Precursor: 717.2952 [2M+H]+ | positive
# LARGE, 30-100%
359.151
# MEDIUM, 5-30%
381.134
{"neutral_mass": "358.1441", "formula": "C18H19FN4O3", "precursor_ion": "C36H39F2N8O6+", "fragments": "359.151 C18H20FN4O3+", "instrument": "Bruker timsTOF Pro 2", "collision_energy": "20 eV", "ccs": "244.5"}
